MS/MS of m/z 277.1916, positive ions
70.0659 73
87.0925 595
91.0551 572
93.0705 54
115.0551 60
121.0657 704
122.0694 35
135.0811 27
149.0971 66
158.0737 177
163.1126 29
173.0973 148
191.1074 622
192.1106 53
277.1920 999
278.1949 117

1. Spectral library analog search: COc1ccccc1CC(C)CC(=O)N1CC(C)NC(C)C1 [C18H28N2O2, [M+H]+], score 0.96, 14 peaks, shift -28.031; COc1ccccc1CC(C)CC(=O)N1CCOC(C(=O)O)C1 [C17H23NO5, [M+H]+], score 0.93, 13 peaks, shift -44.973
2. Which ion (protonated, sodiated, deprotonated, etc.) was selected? [M+H]+
3. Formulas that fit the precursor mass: C16H24N2O2 (+2.0 ppm), C13H25FN2O3 (-2.2 ppm), C15H29ClO2 (-4.7 ppm), C11H25ClN6 (+5.1 ppm), C9H21FN8O (+7.6 ppm); 7 CHNOPSFCl formulas within 10 ppm
4. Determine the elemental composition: C16H24N2O2
5. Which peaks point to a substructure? 91.0551 = benzyl/tropylium, 70.0659 = pyrrolinium (proline/pyrrolidine immonium)
6. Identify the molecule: 1-[(3R)-3-aminopyrrolidin-1-yl]-4-(2-methoxyphenyl)-3-methylbutan-1-one
7. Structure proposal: COc1ccccc1CC(C)CC(=O)N1CCC(N)C1
8. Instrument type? Bruker timsTOF Pro 2
9. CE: 20/40/60 eV combined
10. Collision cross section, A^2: 164.8
